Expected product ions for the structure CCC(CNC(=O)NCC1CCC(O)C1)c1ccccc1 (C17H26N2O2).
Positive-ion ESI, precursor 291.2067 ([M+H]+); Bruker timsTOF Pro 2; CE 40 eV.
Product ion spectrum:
77.039 (3, C6H5+), 79.055 (18, C6H7+), 81.071 (93, C6H9+), 91.055 (100, C7H7+), 98.097 (24, C6H12N+), 116.108 (10, C6H14NO+), 176.107 (2, C11H14NO+)
CCS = 169.4
